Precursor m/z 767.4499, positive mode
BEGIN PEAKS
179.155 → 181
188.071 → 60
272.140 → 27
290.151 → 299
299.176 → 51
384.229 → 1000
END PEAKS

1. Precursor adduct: [2M+H]+
2. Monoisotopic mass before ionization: 383.2209
3. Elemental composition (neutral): C22H29N3O3
4. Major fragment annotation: 384.229 C22H30N3O3+; 299.176 C18H23N2O2+; 290.151 C15H20N3O3+; 188.071 C11H10NO2+; 179.155 C11H19N2+
5. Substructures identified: amide, lactam, benzene ring, piperazine
6. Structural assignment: CC(=O)N1CCN(C(=O)c2ccc3c(c2)NC(=O)C3(C)C)CC12CCCCC2
7. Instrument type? Bruker timsTOF Pro 2
8. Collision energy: 40 eV
9. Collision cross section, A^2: 282.4
